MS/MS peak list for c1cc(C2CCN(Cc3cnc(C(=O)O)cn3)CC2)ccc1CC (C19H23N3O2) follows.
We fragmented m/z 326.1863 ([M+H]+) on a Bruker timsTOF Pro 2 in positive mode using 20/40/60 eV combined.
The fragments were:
326.1868 (999, C19H24N3O2+), 282.1969 (823, C18H24N3+), 202.1593 (449, C14H20N+), 188.1437 (51, C13H18N+), 159.1170 (33, C12H15+), 131.0858 (285, C10H11+), 122.0716 (49, C6H8N3+), 119.0860 (35, C9H11+), 117.0703 (48, C9H9+), 93.0452 (44, C5H5N2+), 91.0547 (48, C7H7+), 70.0656 (104, C4H8N+)
CCS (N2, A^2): 190.8
